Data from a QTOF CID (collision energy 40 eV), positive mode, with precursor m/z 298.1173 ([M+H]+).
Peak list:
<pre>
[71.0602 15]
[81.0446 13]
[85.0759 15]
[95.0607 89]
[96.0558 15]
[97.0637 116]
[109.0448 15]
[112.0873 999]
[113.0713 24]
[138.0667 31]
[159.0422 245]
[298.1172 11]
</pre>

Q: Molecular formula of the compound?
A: C14H14F3N3O
Q: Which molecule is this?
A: N-(1,3-dimethyl-1H-pyrazol-5-yl)-2-[3-(trifluoromethyl)phenyl]acetamide
Q: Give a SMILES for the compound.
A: Cc1cc(NC(=O)Cc2cccc(C(F)(F)F)c2)n(C)n1
